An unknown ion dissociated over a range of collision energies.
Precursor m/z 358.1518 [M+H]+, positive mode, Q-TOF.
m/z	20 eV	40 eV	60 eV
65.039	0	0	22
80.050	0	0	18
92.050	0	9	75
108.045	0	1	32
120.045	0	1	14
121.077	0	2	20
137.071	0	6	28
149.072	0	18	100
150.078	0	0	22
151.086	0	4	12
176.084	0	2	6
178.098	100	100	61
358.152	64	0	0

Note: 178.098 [C9H12N3O+] is the top peak at low CE, replaced by 149.072 [C8H9N2O+] once the energy is high.
formula	C17H19N5O4
name	N-methyl-2-{3-methyl-4-oxo-3H,4H,5H,6H,7H,8H-pyrido[3,4-d]pyrimidin-7-yl}-N-(4-nitrophenyl)acetamide
smiles	c1([N+](=O)[O-])ccc(N(C)C(=O)CN2CCc3c(ncn(C)c3=O)C2)cc1
